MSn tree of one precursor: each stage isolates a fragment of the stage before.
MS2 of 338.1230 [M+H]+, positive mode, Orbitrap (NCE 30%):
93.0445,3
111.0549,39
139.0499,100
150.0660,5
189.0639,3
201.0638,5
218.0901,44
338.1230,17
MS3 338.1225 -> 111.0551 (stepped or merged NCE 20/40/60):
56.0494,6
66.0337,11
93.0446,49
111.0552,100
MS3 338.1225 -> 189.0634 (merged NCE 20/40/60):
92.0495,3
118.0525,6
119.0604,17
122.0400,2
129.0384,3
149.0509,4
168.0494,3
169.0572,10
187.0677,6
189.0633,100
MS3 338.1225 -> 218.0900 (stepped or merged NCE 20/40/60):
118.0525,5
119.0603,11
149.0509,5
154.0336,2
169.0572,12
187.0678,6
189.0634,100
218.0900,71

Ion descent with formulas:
C15H15F3N5O+ -(C7H7N3O)-> C8H8F3N2+
C15H15F3N5O+ -(C6H4N2O)-> C9H11F3N3+
{"formula": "C15H14F3N5O", "smiles": "Nc1cccnc1C(=O)N1CCC(c2nccc(C(F)(F)F)n2)C1"}
